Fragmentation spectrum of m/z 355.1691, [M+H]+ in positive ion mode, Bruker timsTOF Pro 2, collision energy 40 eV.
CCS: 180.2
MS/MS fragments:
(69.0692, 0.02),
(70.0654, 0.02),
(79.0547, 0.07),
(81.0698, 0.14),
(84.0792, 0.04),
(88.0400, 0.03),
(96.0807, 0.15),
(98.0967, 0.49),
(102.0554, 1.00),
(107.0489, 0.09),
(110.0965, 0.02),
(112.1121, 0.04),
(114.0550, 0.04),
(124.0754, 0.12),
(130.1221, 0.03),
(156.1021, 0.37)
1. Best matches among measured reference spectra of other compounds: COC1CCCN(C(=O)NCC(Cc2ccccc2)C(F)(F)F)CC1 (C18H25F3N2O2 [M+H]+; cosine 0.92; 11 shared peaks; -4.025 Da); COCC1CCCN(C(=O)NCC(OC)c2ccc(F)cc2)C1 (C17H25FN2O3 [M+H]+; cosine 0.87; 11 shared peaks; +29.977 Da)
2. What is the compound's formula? C17H26N2O4S
3. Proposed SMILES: CCS(=O)(=O)c1ccc(CNC(=O)N2CCCC(OC)CC2)cc1
